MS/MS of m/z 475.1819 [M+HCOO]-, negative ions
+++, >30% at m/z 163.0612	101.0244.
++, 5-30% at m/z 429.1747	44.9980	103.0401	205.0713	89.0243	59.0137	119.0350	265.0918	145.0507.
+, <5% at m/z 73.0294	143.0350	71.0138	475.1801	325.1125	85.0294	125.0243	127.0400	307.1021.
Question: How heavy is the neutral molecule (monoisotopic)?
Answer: 430.1839
Question: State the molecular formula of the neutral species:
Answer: C20H30O10
Question: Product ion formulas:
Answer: 429.1747 C20H29O10-; 163.0612 C6H11O5-; 103.0401 C4H7O3-; 101.0244 C4H5O3-; 44.9980 CHO2-
Question: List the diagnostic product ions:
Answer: 59.0137 = acetate or sugar cross-ring ion
Question: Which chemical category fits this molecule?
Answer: Carbohydrates and carbohydrate conjugates
Question: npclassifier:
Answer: Shikimates and Phenylpropanoids; Phenylethanoids (C6-C2)
Question: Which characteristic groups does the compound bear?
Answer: alcohol, glycoside, benzene ring
Question: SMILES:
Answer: CC1OC(OCC2OC(OCCc3ccccc3)C(O)C(O)C2O)C(O)C(O)C1O
Question: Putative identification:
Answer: 2-Phenylethyl D-rutinoside
Question: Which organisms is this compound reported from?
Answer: Atractylodes lancea, Atractylodes japonica
Question: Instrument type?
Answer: Orbitrap ID-X
Question: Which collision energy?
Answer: NCE 20%
